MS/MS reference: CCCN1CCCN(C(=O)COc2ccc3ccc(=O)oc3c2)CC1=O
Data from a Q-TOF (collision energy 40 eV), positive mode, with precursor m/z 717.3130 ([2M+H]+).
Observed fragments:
**big peaks (> 30 %)** 359.1603 [C19H23N2O5+]
**mid-size peaks (5–30 %)** 169.1313 187.0417
**small peaks (≤ 5 %)** 198.1308
CCS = 245.2
